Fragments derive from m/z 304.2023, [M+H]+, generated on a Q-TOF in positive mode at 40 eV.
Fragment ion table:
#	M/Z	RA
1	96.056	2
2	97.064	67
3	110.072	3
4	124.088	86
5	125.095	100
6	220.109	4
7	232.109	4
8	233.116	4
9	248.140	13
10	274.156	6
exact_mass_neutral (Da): 303.1947. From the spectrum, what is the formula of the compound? C17H25N3O2. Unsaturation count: 7. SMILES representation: CCn1c(C)nnc1COc1ccc(OC)cc1C(C)(C)C.
